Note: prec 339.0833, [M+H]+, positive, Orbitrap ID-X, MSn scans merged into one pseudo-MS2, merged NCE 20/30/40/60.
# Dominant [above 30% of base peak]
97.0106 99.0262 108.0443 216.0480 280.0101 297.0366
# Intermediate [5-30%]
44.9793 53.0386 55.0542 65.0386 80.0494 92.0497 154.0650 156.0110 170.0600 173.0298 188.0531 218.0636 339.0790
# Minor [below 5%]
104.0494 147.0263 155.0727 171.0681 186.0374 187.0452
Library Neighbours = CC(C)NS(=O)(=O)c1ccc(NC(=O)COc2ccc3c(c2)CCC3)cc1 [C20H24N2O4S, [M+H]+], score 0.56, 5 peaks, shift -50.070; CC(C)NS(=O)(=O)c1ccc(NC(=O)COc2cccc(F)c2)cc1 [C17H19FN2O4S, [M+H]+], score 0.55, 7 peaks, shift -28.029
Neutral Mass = 338.0759
Formula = C15H18N2O3S2
Smiles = C(C(=O)Nc1ccc(S(=O)(=O)NC(C)C)cc1)c1cccs1
